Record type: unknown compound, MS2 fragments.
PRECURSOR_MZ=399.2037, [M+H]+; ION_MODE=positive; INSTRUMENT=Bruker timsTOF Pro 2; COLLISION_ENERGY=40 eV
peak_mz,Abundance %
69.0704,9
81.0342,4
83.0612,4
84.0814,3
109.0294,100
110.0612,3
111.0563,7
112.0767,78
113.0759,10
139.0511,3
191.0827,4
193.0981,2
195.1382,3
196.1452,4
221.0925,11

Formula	C21H26N4O4
Groups	amide, urea, pyridine, piperidine, piperazine, furan
Name	1-({5-[4-(piperidine-1-carbonyl)piperazine-1-carbonyl]furan-2-yl}methyl)-1,2-dihydropyridin-2-one
Smiles	O=C(c1ccc(Cn2ccccc2=O)o1)N1CCN(C(=O)N2CCCCC2)CC1
